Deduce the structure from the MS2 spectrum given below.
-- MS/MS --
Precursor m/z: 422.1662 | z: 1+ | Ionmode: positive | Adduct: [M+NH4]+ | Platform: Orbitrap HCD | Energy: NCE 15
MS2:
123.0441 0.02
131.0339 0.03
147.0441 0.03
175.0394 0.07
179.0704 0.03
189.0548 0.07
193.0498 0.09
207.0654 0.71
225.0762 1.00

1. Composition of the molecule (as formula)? C17H24O11
2. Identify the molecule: Gardenoside
3. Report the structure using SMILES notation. COC(=O)C1=COC(OC2OC(CO)C(O)C(O)C2O)C2C1C=CC2(O)CO
4. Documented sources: Gardenia jasminoides, Galium mollugo and 5 more
